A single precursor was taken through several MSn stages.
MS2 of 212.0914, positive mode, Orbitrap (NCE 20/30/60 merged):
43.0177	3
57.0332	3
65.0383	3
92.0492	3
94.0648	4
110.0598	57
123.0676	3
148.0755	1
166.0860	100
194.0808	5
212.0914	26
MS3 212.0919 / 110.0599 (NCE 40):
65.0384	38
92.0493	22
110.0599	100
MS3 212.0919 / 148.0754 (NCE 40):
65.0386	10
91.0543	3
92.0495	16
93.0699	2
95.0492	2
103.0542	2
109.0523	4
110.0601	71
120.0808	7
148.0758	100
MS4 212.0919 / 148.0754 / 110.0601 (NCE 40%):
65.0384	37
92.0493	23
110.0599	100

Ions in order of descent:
C10H14NO4+, minus C4H6O3 gives C6H8NO+
C10H14NO4+, minus CH4O3 gives C9H10NO+, minus C3H2 gives C6H8NO+
1. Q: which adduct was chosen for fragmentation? [M+H]+
2. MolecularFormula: C10H13NO4
3. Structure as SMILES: Cc1cccc(=O)n1CC(C)(O)C(=O)O
